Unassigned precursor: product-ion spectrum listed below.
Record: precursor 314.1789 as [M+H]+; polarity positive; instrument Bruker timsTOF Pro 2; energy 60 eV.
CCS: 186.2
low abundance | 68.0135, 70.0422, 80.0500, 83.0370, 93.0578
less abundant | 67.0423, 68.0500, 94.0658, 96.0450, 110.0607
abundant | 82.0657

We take [M+H]+, so the intact neutral weighs 314.1789 - 1.0073 = 313.1716 Da.
formula_candidates=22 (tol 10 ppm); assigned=C16H27NO3S; error=+1.5 ppm; rdbe=4
Can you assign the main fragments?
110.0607 C6H8NO+, loss of C10H20O2S
96.0450 C5H6NO+, loss of C11H22O2S
94.0658 C6H8N+, loss of C10H20O3S
82.0657 C5H8N+, loss of C11H20O3S
68.0500 C4H6N+, loss of C12H22O3S
Explained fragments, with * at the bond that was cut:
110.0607 *Cc1c(C)noc1C
96.0450 *c1c(C)noc1C
All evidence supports C16H27NO3S with the connectivity S(=O)(=O)(CCC1CC(C)CC(C)C1)Cc1c(C)noc1C.
